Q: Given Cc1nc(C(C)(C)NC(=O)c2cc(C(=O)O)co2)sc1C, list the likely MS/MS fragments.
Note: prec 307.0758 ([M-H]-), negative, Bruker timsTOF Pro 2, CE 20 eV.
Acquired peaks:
{"msms": [[177.068, 10], [201.104, 7], [220.069, 2, "C11H12N2OS-"], [229.098, 19], [235.090, 68, "C12H15N2OS-"], [248.064, 4, "C12H12N2O2S-"], [263.086, 100, "C13H15N2O2S-"], [307.077, 3, "C14H15N2O4S-"]]}
CCS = 197.9
